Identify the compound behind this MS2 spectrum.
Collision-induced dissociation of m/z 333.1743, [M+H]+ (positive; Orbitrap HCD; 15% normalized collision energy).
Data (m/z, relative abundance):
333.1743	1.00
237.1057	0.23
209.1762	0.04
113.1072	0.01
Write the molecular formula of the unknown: C17H24N4OS. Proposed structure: Cc1cc(C)n(CCN2CCN(C(=O)Cc3cccs3)CC2)n1.
